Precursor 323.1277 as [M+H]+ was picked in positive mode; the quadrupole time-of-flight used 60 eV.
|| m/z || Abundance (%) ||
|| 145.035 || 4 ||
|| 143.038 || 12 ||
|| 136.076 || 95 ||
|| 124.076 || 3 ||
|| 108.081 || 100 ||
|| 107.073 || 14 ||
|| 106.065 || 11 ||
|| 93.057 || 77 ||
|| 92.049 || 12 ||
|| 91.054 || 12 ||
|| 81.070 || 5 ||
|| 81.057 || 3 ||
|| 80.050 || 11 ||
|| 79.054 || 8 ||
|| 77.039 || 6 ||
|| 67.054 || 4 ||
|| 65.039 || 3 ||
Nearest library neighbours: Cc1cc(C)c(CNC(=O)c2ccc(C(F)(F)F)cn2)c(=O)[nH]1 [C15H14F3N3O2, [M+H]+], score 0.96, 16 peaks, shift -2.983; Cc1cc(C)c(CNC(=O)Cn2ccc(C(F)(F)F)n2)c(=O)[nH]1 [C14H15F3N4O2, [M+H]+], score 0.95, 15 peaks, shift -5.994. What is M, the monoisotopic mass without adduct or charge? 322.1197. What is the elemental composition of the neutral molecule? C15H19ClN4O2. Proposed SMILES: O=C(Cn1nc(C)c(Cl)c1C)NCc1c(C)cc(C)[nH]c1=O.
